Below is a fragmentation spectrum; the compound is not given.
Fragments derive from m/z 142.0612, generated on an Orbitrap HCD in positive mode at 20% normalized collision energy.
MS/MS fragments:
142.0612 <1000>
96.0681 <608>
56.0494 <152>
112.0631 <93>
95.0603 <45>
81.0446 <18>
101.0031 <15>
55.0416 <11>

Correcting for [M+H]+, the parent compound comes out at 142.0612 - 1.0073 = 141.0539 Da.
Result: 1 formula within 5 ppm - C5H7N3O2, +0.7 ppm, RDBE 4.
With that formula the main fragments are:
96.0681 C5H8N2+, loss of a nitro radical (NO2)
95.0603 C5H7N2+, loss of HNO2
Explained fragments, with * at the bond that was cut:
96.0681 *c1cnc(C)n1C
95.0603 *c1cnc(C)n1C
It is dimetridazole, C5H7N3O2; SMILES string Cc1ncc([N+](=O)[O-])n1C.
